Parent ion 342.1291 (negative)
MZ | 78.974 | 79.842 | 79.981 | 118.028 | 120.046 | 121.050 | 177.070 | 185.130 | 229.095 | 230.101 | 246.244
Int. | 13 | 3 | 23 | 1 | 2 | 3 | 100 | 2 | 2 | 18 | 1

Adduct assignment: [M-H]-
Monoisotopic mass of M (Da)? 343.1366
Candidate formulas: C15H22FN3O3S (-0.6 ppm), C26H17N (+0.8 ppm), C16H26NO3PS (-2.1 ppm), C10H26ClN7S2 (-4.6 ppm); 61 CHNOPSFCl formulas within 10 ppm
Which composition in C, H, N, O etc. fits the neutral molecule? C15H22FN3O3S
Deduced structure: c1(CCNC(=O)N2CCC(CS(N)(=O)=O)CC2)cccc(F)c1
Instrument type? Bruker timsTOF Pro 2
CE: 40 eV
Collision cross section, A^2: 186.3
